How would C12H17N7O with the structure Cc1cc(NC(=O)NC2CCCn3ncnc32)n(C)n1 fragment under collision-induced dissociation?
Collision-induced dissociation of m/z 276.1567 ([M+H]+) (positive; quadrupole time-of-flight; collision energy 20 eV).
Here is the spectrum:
Mass	rel_int
112.087	65
122.072	143
138.067	999
139.098	381
165.079	94
276.153	57
